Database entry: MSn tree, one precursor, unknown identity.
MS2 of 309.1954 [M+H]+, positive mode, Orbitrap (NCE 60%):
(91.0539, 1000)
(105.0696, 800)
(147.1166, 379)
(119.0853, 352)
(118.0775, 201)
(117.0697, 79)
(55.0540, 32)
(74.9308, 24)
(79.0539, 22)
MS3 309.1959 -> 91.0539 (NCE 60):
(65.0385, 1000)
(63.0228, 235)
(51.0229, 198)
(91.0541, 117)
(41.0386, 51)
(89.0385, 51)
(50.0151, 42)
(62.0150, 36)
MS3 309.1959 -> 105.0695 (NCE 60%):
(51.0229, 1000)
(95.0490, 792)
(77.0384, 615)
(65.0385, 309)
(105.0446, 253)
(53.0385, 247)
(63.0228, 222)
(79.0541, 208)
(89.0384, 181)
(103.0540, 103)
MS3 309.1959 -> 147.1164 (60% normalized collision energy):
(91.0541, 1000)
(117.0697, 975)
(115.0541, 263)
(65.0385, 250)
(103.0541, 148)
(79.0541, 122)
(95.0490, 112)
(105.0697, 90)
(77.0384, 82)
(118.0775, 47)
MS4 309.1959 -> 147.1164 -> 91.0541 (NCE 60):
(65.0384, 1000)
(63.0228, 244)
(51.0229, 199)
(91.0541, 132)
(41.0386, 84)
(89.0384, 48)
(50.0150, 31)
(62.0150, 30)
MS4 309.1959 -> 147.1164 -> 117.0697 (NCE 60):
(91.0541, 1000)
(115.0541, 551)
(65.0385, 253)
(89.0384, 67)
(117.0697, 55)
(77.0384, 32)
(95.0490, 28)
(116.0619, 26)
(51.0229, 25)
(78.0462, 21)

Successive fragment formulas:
C20H25N2O+ -(C13H18N2O)-> C7H7+
C20H25N2O+ -(C12H16N2O)-> C8H9+
C20H25N2O+ -(C9H10N2O)-> C11H15+ -(C4H8)-> C7H7+
C20H25N2O+ -(C9H10N2O)-> C11H15+ -(C2H6)-> C9H9+
FORMULA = C20H24N2O
SMILES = CCC(C)c1ccc(Cn2c(C(C)O)nc3ccccc32)cc1
